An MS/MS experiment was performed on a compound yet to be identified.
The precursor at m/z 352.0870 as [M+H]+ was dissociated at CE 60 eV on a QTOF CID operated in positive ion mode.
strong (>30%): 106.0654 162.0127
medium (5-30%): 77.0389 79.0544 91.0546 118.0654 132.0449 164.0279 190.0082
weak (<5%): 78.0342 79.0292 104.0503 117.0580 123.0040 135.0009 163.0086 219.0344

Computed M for [M+H]+: 352.0870 - 1.0073 = 351.0797
Mass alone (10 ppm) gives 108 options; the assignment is C17H13N5O2S, error +2.1 ppm, RDBE 14.
The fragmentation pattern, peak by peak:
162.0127 C7H4N3S+, loss of C10H10N2O2
132.0449 C8H6NO+, loss of C9H8N4OS
106.0654 C7H8N+, loss of C10H6N4O2S
79.0544 C6H7+, loss of C11H7N5O2S
77.0389 C6H5+, loss of C11H9N5O2S; phenyl
Here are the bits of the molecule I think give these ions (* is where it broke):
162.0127 *c1cnc(-c2ncccn2)s1
106.0654 *Cc1ccccc1N*
79.0544 *c1ccccc1*
77.0389 *c1ccccc1*
So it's c1cccc2c1NC(=O)CN(C(=O)c1cnc(-c3ncccn3)s1)C2, which fits C17H13N5O2S.
